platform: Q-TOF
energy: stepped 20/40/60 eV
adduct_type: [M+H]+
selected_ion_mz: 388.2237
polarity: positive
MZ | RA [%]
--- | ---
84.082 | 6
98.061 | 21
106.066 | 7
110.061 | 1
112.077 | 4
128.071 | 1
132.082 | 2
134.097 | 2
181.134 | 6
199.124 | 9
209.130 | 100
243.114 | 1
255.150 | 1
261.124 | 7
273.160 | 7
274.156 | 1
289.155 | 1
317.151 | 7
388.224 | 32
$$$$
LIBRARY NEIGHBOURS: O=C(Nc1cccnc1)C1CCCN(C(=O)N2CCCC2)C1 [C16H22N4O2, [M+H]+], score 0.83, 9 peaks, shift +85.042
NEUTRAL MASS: 387.2158
FORMULA: C21H29N3O4
NEUTRAL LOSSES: C4H9N (pyrrolidine) to 317.151
RDBE: 9
SMILES: CC(Cc1ccc(NC(=O)C2CCCN(C(=O)N3CCCC3)C2)cc1)C(=O)O
